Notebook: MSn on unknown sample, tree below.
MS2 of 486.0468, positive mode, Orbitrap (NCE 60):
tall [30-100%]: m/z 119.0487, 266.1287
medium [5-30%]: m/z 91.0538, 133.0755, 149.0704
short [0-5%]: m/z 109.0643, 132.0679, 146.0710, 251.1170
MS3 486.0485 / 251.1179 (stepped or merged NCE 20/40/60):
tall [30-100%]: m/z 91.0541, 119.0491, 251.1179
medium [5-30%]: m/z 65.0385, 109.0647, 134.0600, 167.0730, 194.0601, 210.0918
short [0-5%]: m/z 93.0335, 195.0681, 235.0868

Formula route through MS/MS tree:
C22H21BrN3O3S+, minus C6H6BrNO2S gives C16H15N2O+
adduct: [M+H]+
formula: C22H20BrN3O3S
smiles: CC(=NNS(=O)(=O)c1ccc(Br)cc1)c1ccc(NC(=O)c2ccccc2C)cc1
